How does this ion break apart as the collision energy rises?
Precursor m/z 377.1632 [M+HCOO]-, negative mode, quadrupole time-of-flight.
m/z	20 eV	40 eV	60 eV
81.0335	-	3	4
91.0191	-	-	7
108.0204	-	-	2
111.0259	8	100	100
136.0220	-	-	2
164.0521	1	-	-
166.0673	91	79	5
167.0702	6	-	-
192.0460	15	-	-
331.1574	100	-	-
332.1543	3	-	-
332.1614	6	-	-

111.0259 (C6H4FO-) becomes the base peak at high energy, while 331.1574 (C17H20FN4O2-) holds that role at low energy.
Key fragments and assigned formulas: 331.1574 C17H20FN4O2-; 166.0673 C9H9FNO-; 111.0259 C6H4FO-. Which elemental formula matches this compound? C17H21FN4O2. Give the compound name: 3-(1-tert-butyl-1H-pyrazol-4-yl)-1-(6-fluoro-3,4-dihydro-2H-1-benzopyran-4-yl)urea. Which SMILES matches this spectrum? CC(C)(C)n1cc(NC(=O)NC2CCOc3ccc(F)cc32)cn1.
